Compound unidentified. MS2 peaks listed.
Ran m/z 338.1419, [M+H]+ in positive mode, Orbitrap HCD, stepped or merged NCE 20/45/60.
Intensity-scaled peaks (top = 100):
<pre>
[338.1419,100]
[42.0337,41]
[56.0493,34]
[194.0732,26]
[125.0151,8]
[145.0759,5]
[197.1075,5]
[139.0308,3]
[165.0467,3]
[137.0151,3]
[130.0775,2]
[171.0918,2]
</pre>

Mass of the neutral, [M+H]+ basis: 338.1419 - 1.0073 = 337.1346 Da
Filtering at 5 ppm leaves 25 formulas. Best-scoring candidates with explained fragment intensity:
C20H20ClN3 +0.1 ppm, 100%
C16H21FN3O2P -2.7 ppm, 100%
C17H21ClFN3O -3.2 ppm, 100%
Parsimony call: C20H20ClN3 (+0.1 ppm, RDBE 12) beats C16H21FN3O2P, which covers the fragments equally but needs more heteroatom kinds.
Annotated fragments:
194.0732 C11H13ClN+, loss of C9H8N2
145.0759 C9H9N2+, loss of C11H12ClN
125.0151 C7H6Cl+, loss of C13H15N3; chlorobenzyl
56.0493 C3H6N+, loss of C17H15ClN2
42.0337 C2H4N+, loss of C18H17ClN2
Possible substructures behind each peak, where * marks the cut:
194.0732 *C1(c2ccc(Cl)cc2)CCNCC1
145.0759 *c1ccc(-c2cn[nH]c2)cc1
Verdict: Clc1ccc(C2(c3ccc(-c4cn[nH]c4)cc3)CCNCC2)cc1 (formula C20H20ClN3).
Q: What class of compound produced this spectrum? Diphenylmethanes
